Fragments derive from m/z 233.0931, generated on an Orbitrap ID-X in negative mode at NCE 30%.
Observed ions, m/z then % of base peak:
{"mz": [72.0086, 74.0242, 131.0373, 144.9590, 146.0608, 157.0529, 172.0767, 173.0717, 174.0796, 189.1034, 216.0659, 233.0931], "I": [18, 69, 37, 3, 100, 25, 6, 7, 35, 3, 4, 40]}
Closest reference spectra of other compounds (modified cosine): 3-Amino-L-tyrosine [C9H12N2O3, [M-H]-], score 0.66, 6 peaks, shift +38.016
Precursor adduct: [M-H]-
Possible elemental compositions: C12H14N2O3 (-0.3 ppm), C10H16F2N2S (+0.6 ppm), C6H15N6O2P (+4.1 ppm); 4 CHNOPSFCl formulas within 5 ppm
Formula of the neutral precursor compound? C12H14N2O3
Give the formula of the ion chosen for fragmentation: C12H13N2O3-
The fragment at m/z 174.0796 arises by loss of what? C2H3O2
Which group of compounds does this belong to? Indoles and derivatives
Natural-product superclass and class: Amino acids and Peptides / Small peptides
Structure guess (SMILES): COc1ccc2[nH]cc(CC(N)C(=O)O)c2c1
Compound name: 5-Methoxy-dl-tryptophan
Which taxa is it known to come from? Solanum lycopersicum
